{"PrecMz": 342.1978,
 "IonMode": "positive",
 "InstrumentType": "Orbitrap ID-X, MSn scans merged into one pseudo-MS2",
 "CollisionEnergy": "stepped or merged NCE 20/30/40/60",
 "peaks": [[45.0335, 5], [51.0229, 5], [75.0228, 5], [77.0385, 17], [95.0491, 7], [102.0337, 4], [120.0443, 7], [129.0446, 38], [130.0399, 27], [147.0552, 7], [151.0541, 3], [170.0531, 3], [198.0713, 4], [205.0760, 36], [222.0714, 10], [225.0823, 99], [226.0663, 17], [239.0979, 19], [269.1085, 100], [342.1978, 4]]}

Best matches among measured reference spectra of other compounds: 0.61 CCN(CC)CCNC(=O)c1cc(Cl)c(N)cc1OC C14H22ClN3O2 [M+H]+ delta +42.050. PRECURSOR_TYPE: [M+H]+. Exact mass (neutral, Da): 341.1903. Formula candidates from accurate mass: C20H24FN3O (+0.5 ppm), C13H32N3O3PS (+0.9 ppm), C23H23N3 (+3.9 ppm), C15H24F5N3 (+4.4 ppm), C16H33Cl2NO2 (+4.9 ppm); 16 CHNOPSFCl formulas within 5 ppm. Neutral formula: C20H24FN3O. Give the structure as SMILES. CCN(CC)CCN1C(=O)c2ccccc2NC1c1cccc(F)c1.
